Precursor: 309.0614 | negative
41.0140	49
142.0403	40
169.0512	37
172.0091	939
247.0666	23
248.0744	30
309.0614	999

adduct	[M-H]-
formula	C16H11FN4S
fragments	169.0512 C9H5N4-
smiles	Fc1ccc(CSc2nnc3c(n2)[nH]c2ccccc23)cc1
instrument	Orbitrap ID-X
collision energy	merged NCE 20/45/60
